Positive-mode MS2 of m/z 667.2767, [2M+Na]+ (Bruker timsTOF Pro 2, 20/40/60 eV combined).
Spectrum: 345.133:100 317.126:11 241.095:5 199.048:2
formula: C18H18N4O2
smiles: Cc1ccccc1C(C)NC(=O)Cn1nnc2ccccc2c1=O
